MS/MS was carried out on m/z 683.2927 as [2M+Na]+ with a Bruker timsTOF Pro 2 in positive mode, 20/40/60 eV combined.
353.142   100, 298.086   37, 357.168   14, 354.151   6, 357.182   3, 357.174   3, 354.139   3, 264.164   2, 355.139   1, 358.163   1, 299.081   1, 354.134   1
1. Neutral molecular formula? C17H22N4OS
